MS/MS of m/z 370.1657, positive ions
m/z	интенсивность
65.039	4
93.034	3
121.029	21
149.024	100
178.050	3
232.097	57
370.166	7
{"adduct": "[M+H]+", "formula": "C21H23NO5", "fragments": "232.097 C13H14NO3+, 149.024 C8H5O3+, 121.029 C7H5O2+, 93.034 C6H5O+, 65.039 C5H5+", "groups": "carboxylic acid, amide, benzene ring, piperidine", "smiles": "CCOc1ccccc1OC1CCN(C(=O)c2ccc(C(=O)O)cc2)CC1", "instrument": "Bruker timsTOF Pro 2", "collision_energy": "20/40/60 eV combined", "ccs": "192.6"}
